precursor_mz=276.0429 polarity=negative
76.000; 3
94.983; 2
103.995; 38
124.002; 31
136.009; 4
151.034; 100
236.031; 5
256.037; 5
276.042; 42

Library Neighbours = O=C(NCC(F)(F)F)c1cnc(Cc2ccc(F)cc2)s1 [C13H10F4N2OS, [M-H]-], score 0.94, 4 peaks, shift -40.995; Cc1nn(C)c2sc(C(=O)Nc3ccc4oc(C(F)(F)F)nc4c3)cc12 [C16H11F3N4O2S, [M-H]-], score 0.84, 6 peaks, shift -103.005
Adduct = [M-H]-
Neutral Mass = 277.0497
Candidate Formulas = C10H10F3N3OS (+1.8 ppm), C12H8F5NO (-8.8 ppm), C10H16ClN3S2 (+10.0 ppm); 45 CHNOPSFCl formulas within 10 ppm
Formula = C10H10F3N3OS
Fragments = 151.034 C7H7N2S-; 124.002 C3HF3NO-; 103.995 C3F2NO-
Name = 1,3-dimethyl-N-(2,2,2-trifluoroethyl)-1H-thieno[2,3-c]pyrazole-5-carboxamide
Smiles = O=C(NCC(F)(F)F)c1cc2c(C)nn(C)c2s1
Instrument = Bruker timsTOF Pro 2
Collision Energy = 20 eV
Ccs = 169.0
